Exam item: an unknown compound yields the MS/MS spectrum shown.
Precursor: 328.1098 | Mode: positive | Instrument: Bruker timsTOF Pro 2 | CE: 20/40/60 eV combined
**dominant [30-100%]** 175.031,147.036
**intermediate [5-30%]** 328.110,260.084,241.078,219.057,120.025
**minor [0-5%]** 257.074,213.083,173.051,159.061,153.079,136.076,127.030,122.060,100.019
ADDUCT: [M+H]+
FORMULA: C17H14FN3O3
SMILES: O=C(c1cc2nccnc2cc1F)N1CCOC(c2ccco2)C1
